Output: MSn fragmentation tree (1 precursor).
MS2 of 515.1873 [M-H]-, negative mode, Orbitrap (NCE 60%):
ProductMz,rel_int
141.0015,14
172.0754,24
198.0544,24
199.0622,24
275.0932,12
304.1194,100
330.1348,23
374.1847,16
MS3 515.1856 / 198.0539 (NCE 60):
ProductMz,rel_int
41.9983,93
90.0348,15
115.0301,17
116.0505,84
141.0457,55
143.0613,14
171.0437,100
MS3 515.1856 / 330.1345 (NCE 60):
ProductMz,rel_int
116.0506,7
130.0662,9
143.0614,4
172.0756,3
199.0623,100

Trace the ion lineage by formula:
C27H27N6O3S-, minus C8H11NO2S gives C19H16N5O-
Q: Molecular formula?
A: C27H28N6O3S
Q: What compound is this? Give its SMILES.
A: CN1CCN(c2ccc(C(=O)Nc3cc(-c4cccc(NS(=O)(=O)c5ccccc5)c4)[nH]n3)cc2)CC1
Q: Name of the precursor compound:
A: bpr1j-097
